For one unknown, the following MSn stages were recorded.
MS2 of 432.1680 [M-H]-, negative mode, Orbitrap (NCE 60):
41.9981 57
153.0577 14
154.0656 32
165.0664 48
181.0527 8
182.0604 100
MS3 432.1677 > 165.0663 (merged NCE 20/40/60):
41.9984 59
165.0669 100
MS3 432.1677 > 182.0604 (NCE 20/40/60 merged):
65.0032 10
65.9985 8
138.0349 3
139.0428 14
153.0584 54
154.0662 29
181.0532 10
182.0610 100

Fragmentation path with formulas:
C23H22N5O4- -(C15H13N3O2)-> C8H9N2O2-
Molecular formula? C23H23N5O4. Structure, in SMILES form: Cc1ccc(-c2cc(C(=O)NCC3CCCC34NC(=O)NC4=O)c3c(C)noc3n2)cc1.
